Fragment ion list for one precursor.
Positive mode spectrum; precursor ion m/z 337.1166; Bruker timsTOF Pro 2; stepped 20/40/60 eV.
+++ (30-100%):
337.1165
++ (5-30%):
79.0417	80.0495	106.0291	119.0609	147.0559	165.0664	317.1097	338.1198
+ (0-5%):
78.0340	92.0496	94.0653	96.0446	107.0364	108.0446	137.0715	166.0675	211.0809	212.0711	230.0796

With [M+H]+ as the ion type, we get M = 337.1166 - 1.0073 = 336.1093.
Of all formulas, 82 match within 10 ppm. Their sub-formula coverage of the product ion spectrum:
C10H15F3N8S +0.2 ppm, 86%
C12H13FN8O3 -0.4 ppm, 86%
C17H15F3N2O2 +2.3 ppm, 86%
No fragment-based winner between C17H15F3N2O2 and C10H15F3N8S; C17H15F3N2O2 is assigned (+2.3 ppm, RDBE 10).
Fragment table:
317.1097 C17H15F2N2O2+, loss of hydrogen fluoride (FH)
165.0664 C8H9N2O2+, loss of C9H7F3
119.0609 C7H7N2+, loss of C10H9F3O2
108.0446 C6H6NO+, loss of C11H10F3NO
106.0291 C6H4NO+, loss of C11H12F3NO
96.0446 C5H6NO+, loss of C12H10F3NO
80.0495 C5H6N+, loss of C12H10F3NO2
79.0417 C5H5N+, loss of C12H11F3NO2
78.0340 C5H4N+, loss of C12H12F3NO2
Product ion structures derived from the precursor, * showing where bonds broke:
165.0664 *C(O)CN(*)C(=O)c1ccncc1
108.0446 *C(=O)c1ccncc1
106.0291 *C(=O)c1ccncc1
80.0495 *c1ccncc1
Answer: 1-(pyridine-4-carbonyl)-5-[3-(trifluoromethyl)phenyl]pyrrolidin-3-ol; C17H15F3N2O2; C1(O)CC(c2cccc(C(F)(F)F)c2)N(C(=O)c2ccncc2)C1
